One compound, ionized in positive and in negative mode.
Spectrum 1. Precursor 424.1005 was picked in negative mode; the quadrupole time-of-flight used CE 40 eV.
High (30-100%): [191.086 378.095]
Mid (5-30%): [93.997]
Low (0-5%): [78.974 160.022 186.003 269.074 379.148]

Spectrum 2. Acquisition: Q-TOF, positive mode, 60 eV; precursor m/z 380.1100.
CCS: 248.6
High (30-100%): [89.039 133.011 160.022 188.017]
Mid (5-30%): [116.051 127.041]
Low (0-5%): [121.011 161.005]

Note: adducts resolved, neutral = 379.1023 from 424.1005 as [M+HCOO]-; 379.1027 from 380.1100 as [M+H]+.
- So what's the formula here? C17H21N3O3S2
- What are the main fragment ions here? from the [M+H]+ precursor, 188.017 C10H6NOS+; 160.022 C9H6NS+
- Any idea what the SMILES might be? CS(=O)(=O)NCC1CCCN(C(=O)c2ncsc2-c2ccccc2)C1
